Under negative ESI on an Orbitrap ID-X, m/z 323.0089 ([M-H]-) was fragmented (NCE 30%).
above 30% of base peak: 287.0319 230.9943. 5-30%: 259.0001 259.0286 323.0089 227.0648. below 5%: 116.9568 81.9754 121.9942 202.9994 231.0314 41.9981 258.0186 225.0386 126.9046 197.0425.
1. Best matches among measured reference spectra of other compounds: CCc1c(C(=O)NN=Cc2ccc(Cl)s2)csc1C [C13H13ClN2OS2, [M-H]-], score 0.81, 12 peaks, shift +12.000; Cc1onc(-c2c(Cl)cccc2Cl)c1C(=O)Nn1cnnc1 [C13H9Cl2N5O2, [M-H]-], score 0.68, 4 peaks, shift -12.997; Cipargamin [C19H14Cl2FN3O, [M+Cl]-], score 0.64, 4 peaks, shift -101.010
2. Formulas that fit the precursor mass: C14H5ClN6O2 (-0.2 ppm), C7H4F4N8OS (-1.0 ppm), C14H13ClN2OS2 (+1.2 ppm), C17H3F3N2O2 (+4.7 ppm); 55 CHNOPSFCl formulas within 5 ppm
3. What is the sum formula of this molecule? C14H13ClN2OS2
4. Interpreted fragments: 287.0319 C14H11N2OS2-; 259.0001 C12H7N2OS2-; 116.9568 C4H2ClS-
5. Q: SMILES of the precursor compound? O=C(NN=Cc1ccc(Cl)s1)c1csc2c1CCCC2
